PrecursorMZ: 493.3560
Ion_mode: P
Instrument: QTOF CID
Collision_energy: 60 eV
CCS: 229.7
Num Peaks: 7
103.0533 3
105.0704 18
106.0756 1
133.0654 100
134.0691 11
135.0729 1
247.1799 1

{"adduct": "[2M+H]+", "formula": "C15H22N2O", "smiles": "CNCC1CCN(C(=O)c2ccc(C)cc2C)C1"}
